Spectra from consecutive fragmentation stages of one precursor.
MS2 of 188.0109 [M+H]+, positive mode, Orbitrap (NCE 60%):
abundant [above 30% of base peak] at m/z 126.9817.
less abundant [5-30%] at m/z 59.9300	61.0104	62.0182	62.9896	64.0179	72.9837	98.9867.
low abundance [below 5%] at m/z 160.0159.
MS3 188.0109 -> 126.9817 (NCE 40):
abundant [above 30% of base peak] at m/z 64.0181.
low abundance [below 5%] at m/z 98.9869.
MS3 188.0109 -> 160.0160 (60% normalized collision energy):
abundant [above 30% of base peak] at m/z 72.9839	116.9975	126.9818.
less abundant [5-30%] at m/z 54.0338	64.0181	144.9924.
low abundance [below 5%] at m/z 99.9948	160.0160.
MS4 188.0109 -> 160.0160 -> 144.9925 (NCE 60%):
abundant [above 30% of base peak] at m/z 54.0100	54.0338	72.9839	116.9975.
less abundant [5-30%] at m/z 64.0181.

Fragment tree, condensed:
C7H7ClNO3+ -(C2H5O2)-> C5H2ClNO+
C7H7ClNO3+ -(CO)-> C6H7ClNO2+ -(CH3)-> C5H4ClNO2+
Formula	C7H6ClNO3
Smiles	Clc1ccc(OC)nc1C(=O)O
